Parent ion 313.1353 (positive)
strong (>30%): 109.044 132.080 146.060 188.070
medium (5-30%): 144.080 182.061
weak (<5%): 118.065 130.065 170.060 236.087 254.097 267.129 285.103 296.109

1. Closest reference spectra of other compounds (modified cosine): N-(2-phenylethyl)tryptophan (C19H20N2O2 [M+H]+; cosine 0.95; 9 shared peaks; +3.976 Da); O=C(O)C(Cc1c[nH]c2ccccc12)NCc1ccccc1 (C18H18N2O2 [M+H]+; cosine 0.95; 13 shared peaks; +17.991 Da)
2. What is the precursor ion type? [M+H]+
3. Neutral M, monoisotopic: 312.1274
4. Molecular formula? C18H17FN2O2
5. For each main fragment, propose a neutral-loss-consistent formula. 188.070 C11H10NO2+; 146.060 C9H8NO+; 132.080 C9H10N+
6. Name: N-(2-fluorobenzyl)tryptophan
7. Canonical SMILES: O=C(O)C(Cc1c[nH]c2ccccc12)NCc1ccccc1F
8. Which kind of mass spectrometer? Orbitrap ID-X
9. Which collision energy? 30% (normalized)
